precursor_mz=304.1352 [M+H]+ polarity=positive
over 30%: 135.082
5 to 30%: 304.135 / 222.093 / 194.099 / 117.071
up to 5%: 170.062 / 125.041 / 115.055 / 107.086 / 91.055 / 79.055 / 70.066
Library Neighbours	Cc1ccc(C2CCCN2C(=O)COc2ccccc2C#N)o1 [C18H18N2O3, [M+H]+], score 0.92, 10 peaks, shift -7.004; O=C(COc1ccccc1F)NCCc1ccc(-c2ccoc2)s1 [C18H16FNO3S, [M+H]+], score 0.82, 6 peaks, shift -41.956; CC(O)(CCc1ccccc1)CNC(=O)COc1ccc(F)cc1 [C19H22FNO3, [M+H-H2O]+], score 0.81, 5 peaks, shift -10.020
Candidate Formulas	C17H18FNO3 (+2.8 ppm), C9H17N7O5 (-3.9 ppm), C10H21N7S2 (-6.8 ppm); 34 CHNOPSFCl formulas within 10 ppm
Formula	C17H18FNO3
Rdbe	9
Groups	amide; benzene ring; pyrrolidine; furan; aryl fluoride
Smiles	c1cccc(F)c1OCC(=O)N1CCCC1c1ccc(C)o1
Instrument	Bruker timsTOF Pro 2
Collision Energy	20 eV
